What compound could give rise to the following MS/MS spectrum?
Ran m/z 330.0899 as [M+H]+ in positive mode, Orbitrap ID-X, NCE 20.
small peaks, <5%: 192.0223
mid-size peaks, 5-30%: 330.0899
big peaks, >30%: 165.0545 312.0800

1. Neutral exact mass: 329.0834
2. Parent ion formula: C16H16N3O3S+
3. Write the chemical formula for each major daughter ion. 312.0800 C16H14N3O2S+; 165.0545 C9H9O3+
4. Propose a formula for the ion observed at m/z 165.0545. C9H9O3+
5. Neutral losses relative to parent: H2O (water) to 312.0800
6. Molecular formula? C16H15N3O3S
7. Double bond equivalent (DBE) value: 11
8. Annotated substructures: amide; methoxy; benzene ring
9. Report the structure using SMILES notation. COc1ccc(C(=O)Nc2c(C)ccc3nsnc23)c(OC)c1
10. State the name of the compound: 2,4-dimethoxy-N-(5-methyl-2,1,3-benzothiadiazol-4-yl)benzamide
